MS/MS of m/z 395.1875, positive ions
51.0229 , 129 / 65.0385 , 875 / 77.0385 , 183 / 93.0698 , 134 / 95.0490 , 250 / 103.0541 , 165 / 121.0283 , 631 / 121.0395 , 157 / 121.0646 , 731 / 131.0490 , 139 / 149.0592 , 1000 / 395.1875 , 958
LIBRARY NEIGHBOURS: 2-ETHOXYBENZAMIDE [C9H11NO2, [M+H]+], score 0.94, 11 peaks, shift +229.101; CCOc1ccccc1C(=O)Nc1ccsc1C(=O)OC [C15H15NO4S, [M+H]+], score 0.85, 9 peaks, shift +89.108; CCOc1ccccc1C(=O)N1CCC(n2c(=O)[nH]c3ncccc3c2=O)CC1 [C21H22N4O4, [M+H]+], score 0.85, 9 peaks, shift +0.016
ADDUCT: [M+H]+
FORMULA: C22H23FN4O2
FRAGMENTS: 149.0592 C9H9O2+; 121.0646 C8H9O+; 121.0283 C7H5O2+; 95.0490 C6H7O+; 65.0385 C5H5+
SMILES: CCOc1ccccc1C(=O)N1CCN(c2nccn2-c2ccccc2F)CC1
INSTRUMENT: Orbitrap ID-X, MSn scans merged into one pseudo-MS2
COLLISION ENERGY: stepped or merged NCE 20/30/40/60
